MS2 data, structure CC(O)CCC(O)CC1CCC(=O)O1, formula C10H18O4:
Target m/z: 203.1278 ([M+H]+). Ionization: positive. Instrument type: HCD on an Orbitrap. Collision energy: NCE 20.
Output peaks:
57.0698 20 [C4H9+], 67.0540 43 [C5H7+], 85.0645 1000 [C5H9O+], 107.0853 165 [C8H11+], 121.1009 38 [C9H13+], 149.0960 97 [C10H13O+], 167.1066 25 [C10H15O2+]
